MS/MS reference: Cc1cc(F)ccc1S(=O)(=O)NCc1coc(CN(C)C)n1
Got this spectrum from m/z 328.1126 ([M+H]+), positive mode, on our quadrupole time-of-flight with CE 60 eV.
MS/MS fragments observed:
[81.045 999]
[82.053 878] = C4H6N2+
[83.030 95]
[89.040 24]
[95.031 61]
[96.038 192]
[109.012 248]
[109.046 857] = C7H6F+
[109.078 35]
[127.001 29] = C6H4FS+
[138.035 29]
[148.056 32]
CCS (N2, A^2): 169.6
